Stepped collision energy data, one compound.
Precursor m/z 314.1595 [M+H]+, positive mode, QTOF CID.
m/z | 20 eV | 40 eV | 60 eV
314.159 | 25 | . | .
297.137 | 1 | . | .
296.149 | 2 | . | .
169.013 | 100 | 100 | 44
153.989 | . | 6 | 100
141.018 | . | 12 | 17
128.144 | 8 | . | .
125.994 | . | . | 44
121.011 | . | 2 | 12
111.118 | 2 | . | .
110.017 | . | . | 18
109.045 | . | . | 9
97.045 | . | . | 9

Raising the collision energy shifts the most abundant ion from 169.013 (C8H6FOS+) to 153.989 (C7H3FOS+).
1. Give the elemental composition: C16H24FNO2S
2. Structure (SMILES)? CSc1cccc(F)c1C(=O)NC(CO)CCC(C)(C)C
3. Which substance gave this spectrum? 2-fluoro-N-(1-hydroxy-5,5-dimethylhexan-2-yl)-6-(methylsulfanyl)benzamide
